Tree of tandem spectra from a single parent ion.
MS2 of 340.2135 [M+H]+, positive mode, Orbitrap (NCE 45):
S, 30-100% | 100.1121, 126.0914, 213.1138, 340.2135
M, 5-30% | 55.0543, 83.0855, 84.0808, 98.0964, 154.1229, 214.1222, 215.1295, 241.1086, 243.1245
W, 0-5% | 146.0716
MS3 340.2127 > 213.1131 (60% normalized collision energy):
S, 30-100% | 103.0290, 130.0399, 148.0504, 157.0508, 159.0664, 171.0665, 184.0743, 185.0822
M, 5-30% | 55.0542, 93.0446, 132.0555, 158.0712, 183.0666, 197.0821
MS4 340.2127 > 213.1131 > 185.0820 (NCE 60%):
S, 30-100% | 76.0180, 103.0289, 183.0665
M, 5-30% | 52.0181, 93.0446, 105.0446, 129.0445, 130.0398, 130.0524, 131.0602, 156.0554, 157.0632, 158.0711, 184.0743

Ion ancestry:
C19H26N5O+ -(C7H13NO)-> C12H13N4+ -(C2H4)-> C10H9N4+
1. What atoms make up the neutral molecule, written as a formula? C19H25N5O
2. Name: 3-(3-METHYLPIPERIDINE-1-CARBONYL)-1-{PYRIDO[2,3-B]PYRAZIN-7-YL}PIPERIDINE
3. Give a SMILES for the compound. c1c(N2CCCC(C(=O)N3CCCC(C)C3)C2)cnc2nccnc12
